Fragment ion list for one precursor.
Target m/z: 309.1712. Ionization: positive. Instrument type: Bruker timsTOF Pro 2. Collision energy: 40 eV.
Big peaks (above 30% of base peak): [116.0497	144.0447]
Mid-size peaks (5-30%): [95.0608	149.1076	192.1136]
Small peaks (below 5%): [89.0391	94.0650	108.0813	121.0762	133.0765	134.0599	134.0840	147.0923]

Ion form [M+H]+; neutral M computed as 309.1712 - 1.0073 = 308.1639.
Got 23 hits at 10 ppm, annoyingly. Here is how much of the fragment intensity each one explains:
C10H22ClFN8 -0.2 ppm, 62%
C18H20N4O +0.7 ppm, 100%
C8H18F2N10O +2.0 ppm, 72%
C15H21FN4O2 -3.0 ppm, 100%
C16H25N2O2P -4.7 ppm, 95%
Tied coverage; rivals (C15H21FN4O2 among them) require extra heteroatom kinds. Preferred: C18H20N4O, +0.7 ppm, RDBE 11.
Product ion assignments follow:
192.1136 C10H14N3O+, loss of C8H7N
149.1076 C9H13N2+, loss of C9H8N2O
144.0447 C9H6NO+, loss of C9H15N3
116.0497 C8H6N+, loss of C10H15N3O
95.0608 C5H7N2+, loss of C13H14N2O
For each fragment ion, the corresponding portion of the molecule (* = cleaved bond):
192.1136 *C(=O)N1CCC(Cc2cnn(C)c2)C1
149.1076 *CCC(C*)Cc1cnn(C)c1
144.0447 *C(=O)c1cccc2[nH]ccc12
116.0497 *c1cccc2[nH]ccc12
We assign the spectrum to 4-{3-[(1-methyl-1H-pyrazol-4-yl)methyl]pyrrolidine-1-carbonyl}-1H-indole, formula C18H20N4O, SMILES Cn1cc(CC2CCN(C(=O)c3cccc4[nH]ccc34)C2)cn1.
Can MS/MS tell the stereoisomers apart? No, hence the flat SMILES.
